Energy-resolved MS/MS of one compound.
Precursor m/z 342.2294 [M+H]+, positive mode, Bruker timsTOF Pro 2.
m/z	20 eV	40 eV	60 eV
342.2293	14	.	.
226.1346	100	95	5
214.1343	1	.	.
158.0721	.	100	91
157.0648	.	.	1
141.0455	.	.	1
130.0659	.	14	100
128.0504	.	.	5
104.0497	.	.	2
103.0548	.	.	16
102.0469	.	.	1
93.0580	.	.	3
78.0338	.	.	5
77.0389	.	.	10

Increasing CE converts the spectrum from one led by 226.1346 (C14H16N3+) to one led by 130.0659 (C9H8N+).
Fragment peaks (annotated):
226.1346 C14H16N3+, 158.0721 C9H8N3+, 130.0659 C9H8N+
Proposed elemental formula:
C19H27N5O
Write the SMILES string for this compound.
CC(C)NC(=O)CNCc1cn(C2CCCC2)nc1-c1ccccn1
